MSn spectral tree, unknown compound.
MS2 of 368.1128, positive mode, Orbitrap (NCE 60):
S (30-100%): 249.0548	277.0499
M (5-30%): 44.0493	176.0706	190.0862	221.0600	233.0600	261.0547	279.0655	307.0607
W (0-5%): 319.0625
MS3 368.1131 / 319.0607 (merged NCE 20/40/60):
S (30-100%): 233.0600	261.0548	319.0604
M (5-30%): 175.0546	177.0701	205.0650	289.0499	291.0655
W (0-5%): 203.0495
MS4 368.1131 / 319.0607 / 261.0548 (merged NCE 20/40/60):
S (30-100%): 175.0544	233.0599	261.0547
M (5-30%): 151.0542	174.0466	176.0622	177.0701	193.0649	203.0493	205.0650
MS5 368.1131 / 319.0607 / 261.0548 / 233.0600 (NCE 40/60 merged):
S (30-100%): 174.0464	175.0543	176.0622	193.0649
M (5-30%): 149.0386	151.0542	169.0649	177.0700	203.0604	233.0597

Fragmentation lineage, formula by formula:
C20H18NO6+, minus CH7NO gives C19H11O5+, minus C2H2O2 gives C17H9O3+, minus CO gives C16H9O2+
{"adduct": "[M+H]+", "formula": "C20H17NO6", "smiles": "CN1CCc2cc3c(cc2C1C1OC(=O)c2c1ccc1c2OCO1)OCO3", "name": "bicuculline"}
